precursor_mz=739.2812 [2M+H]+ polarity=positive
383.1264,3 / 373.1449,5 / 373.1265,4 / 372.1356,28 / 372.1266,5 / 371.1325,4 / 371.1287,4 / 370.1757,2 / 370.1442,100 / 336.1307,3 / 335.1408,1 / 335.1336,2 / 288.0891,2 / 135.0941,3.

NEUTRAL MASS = 369.1356
FORMULA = C19H20ClN5O
RDBE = 12
NAME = 1-[1-(2-chlorophenyl)-1H-pyrazole-3-carbonyl]-4-(3-methyl-1H-pyrazol-4-yl)piperidine
SMILES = Cc1n[nH]cc1C1CCN(C(=O)c2ccn(-c3ccccc3Cl)n2)CC1
INSTRUMENT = Bruker timsTOF Pro 2
COLLISION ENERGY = 40 eV
CCS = 264.9
